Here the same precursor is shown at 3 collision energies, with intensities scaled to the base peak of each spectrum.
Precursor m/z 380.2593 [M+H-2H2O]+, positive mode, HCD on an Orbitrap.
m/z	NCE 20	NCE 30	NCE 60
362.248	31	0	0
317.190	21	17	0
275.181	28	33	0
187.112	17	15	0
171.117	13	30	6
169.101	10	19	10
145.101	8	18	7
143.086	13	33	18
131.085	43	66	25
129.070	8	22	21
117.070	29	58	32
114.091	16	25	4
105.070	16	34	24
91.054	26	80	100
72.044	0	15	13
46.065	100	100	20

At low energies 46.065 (C2H8N+) dominates the spectrum; 91.054 (C7H7+) does so at high energies.
{"fragments": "362.248 C25H32NO+; 317.190 C23H25O+; 275.181 C21H23+; 187.112 C13H15O+; 171.117 C13H15+; 169.101 C13H13+; 145.101 C11H13+; 143.086 C11H11+", "formula": "C25H37NO4", "class": "Lipids and lipid-like molecules > Fatty Acyls > Eicosanoids", "smiles": "CCNC(=O)CCCC=CCC1C(O)CC(O)C1C=CC(O)CCc1ccccc1", "name": "Bimatoprost"}
